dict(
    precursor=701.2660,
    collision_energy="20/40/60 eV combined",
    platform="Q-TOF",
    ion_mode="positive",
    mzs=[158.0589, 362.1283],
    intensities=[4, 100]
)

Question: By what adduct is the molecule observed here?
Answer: [2M+Na]+
Question: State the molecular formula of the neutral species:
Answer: C19H18FN3O2
Question: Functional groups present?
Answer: amide, benzene ring, pyridine, aryl fluoride
Question: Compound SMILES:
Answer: Cc1cc(C(=O)NCc2c(C)cc(C)[nH]c2=O)c2ccc(F)cc2n1
